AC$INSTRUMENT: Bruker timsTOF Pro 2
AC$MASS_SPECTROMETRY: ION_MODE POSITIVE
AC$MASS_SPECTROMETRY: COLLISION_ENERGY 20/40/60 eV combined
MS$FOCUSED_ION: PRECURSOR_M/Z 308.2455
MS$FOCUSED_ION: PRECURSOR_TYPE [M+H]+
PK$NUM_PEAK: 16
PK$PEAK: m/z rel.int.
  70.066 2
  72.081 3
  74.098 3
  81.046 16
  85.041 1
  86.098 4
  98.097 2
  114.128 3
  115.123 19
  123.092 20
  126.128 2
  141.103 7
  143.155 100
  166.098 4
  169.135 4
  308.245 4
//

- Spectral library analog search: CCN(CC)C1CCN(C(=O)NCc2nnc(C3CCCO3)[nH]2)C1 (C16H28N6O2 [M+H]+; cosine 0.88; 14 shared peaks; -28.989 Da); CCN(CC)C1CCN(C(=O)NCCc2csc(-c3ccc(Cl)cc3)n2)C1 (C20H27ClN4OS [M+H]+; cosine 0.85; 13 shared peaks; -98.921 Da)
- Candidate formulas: C16H29N5O (+3.3 ppm), C15H33NO5 (+7.7 ppm), C13H33N5OS (-7.7 ppm); 6 CHNOPSFCl formulas within 10 ppm
- Chemical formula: C16H29N5O
- Main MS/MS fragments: 169.135 C9H17N2O+, 166.098 C8H12N3O+, 143.155 C8H19N2+, 141.103 C7H13N2O+, 123.092 C7H11N2+, 115.123 C6H15N2+, 86.098 C5H12N+, 81.046 C4H5N2+
- Compound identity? 3-(diethylamino)-N-{[1-(propan-2-yl)-1H-pyrazol-3-yl]methyl}pyrrolidine-1-carboxamide
- Please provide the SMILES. CCN(CC)C1CCN(C(=O)NCc2ccn(C(C)C)n2)C1
